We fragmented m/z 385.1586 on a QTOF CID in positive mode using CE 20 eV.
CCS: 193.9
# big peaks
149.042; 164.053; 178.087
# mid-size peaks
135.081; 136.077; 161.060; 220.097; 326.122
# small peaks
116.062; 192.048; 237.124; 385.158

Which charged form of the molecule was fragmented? [M+H]+. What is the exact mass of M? 384.1508. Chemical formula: C21H24N2O3S. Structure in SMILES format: COc1ccc(C(CC(=O)NC2CCSc3ccccc32)NC(C)=O)cc1. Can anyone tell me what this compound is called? N-(3,4-dihydro-2H-1-benzothiopyran-4-yl)-3-acetamido-3-(4-methoxyphenyl)propanamide.
